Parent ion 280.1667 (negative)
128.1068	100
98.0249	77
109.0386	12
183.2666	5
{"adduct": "[M-H]-", "formula": "C14H23N3O3", "fragments": "128.1068 C7H14NO-, 98.0249 C4H4NO2-", "smiles": "CCc1noc(C)c1NC(=O)N1CCOC(C)(CC)C1", "instrument": "Bruker timsTOF Pro 2", "collision_energy": "20 eV", "ccs": "189.6"}
